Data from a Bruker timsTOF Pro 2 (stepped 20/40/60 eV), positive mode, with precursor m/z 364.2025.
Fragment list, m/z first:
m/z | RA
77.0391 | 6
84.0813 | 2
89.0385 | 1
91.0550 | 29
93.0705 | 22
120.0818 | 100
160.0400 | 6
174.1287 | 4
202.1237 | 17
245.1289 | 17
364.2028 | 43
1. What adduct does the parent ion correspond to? [M+H-CH3OH]+
2. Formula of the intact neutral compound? C23H29N3O3
3. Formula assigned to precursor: C22H26N3O2+
4. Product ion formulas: 245.1289 C14H17N2O2+, 202.1237 C13H16NO+, 174.1287 C12H16N+, 160.0400 C9H6NO2+, 120.0818 C8H10N+, 93.0705 C7H9+, 91.0550 C7H7+, 77.0391 C6H5+
5. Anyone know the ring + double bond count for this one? 11
6. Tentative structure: COCc1ccccc1CNC(=O)NCc1ccc(C(=O)N2CCCCC2)cc1
7. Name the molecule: 3-{[2-(methoxymethyl)phenyl]methyl}-1-{[4-(piperidine-1-carbonyl)phenyl]methyl}urea
